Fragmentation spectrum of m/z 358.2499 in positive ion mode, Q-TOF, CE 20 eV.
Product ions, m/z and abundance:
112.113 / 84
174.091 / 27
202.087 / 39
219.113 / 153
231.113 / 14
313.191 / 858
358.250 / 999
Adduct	[M+H]+
Fragments	313.191 C19H25N2O2+; 219.113 C12H15N2O2+; 202.087 C12H12NO2+; 112.113 C7H14N+
Formula	C21H31N3O2
Groups	amide, lactam, tertiary amine, benzene ring
Smiles	CN(C)C1(CNC(=O)Cc2ccc(N3CCCC3=O)cc2)CCCCC1
Name	N-{[1-(dimethylamino)cyclohexyl]methyl}-2-[4-(2-oxopyrrolidin-1-yl)phenyl]acetamide
